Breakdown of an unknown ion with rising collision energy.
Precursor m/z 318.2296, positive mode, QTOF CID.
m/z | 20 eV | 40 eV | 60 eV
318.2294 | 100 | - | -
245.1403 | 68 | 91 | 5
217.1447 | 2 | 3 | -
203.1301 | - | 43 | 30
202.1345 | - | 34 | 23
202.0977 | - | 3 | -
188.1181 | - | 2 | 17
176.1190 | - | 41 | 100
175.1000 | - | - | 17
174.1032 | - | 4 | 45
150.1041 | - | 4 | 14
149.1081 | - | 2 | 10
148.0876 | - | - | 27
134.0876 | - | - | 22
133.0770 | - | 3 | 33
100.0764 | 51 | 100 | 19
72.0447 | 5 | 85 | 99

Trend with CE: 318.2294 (C17H28N5O+) dominant early, 176.1190 (C10H14N3+) dominant late.
Question: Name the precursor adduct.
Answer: [M+H]+
Question: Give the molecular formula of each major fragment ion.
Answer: 245.1403 C13H17N4O+, 203.1301 C11H15N4+, 202.1345 C12H16N3+, 188.1181 C11H14N3+, 176.1190 C10H14N3+, 175.1000 C9H11N4+, 174.1032 C10H12N3+, 150.1041 C8H12N3+
Question: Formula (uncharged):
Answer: C17H27N5O
Question: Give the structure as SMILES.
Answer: CCN(CC)C(=O)N1CCN(c2ncc3c(n2)CCCC3)CC1
